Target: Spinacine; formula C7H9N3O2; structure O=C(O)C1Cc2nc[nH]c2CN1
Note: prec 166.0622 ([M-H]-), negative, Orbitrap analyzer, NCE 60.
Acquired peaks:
(80.0375, 999)|(106.0405, 498)|(107.0483, 541).
